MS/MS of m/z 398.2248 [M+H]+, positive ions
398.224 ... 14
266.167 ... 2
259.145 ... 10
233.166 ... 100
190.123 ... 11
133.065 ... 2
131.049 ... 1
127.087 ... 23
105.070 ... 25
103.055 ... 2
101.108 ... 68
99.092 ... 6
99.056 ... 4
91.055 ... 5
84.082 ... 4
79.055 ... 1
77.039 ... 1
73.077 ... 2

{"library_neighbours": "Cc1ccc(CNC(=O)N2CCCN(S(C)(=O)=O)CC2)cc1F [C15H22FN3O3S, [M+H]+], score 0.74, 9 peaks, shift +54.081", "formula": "C23H28FN3O2", "fragments": "259.145 C15H19N2O2+; 190.123 C12H16NO+; 127.087 C6H11N2O+; 105.070 C8H9+; 101.108 C5H13N2+", "rdbe": "11", "smiles": "O=C(CCc1ccccc1)N1CCCN(C(=O)NCCc2ccc(F)cc2)CC1", "name": "N-[2-(4-fluorophenyl)ethyl]-4-(3-phenylpropanoyl)-1,4-diazepane-1-carboxamide", "instrument": "Bruker timsTOF Pro 2", "collision_energy": "20/40/60 eV combined", "ccs": "189.3"}
